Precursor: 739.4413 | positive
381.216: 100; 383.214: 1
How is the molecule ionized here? [2M+Na]+
Write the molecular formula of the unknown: C21H30N2O3
Annotate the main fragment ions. 381.216 C21H30N2NaO3+
Instrument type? Bruker timsTOF Pro 2
Energy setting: 60 eV
CCS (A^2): 263.4
